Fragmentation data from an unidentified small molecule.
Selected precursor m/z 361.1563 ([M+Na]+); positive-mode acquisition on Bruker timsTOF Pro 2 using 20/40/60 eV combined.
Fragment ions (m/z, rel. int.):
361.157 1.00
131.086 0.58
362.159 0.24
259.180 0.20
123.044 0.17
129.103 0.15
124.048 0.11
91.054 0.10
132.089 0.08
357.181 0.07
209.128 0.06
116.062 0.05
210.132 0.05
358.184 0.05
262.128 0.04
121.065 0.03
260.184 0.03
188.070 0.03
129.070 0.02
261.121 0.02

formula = C17H26N2O3S
smiles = CCN(C(=O)NCc1ccc2c(c1)CCC2)C(C)CS(C)(=O)=O
